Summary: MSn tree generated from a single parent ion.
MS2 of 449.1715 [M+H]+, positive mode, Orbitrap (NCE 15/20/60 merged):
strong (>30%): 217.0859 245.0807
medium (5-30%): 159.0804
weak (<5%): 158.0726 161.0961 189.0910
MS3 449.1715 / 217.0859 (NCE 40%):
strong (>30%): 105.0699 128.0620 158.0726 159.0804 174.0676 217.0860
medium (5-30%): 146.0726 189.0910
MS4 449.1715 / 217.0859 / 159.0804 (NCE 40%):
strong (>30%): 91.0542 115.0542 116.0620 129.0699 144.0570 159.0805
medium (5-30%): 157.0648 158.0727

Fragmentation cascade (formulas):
C25H25N2O6+, minus C12H12N2O3 gives C13H13O3+, minus C2H2O2 gives C11H11O+
{"formula": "C25H24N2O6", "class": "Organic acids and derivatives / Carboxylic acids and derivatives", "smiles": "c12cc(C)cc(OC)c1c(C)c(CC(=O)NC(Cc1c[nH]c3ccccc13)C(=O)O)c(=O)o2", "name": "EiM07-29535"}
